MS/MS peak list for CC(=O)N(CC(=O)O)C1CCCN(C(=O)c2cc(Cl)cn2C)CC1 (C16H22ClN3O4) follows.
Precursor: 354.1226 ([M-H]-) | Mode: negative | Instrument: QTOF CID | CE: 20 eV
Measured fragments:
strong (>30%): 312.1114 354.1218
medium (5-30%): 195.1138 268.1231 310.1329
weak (<5%): 114.0118 237.0799
CCS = 193.0
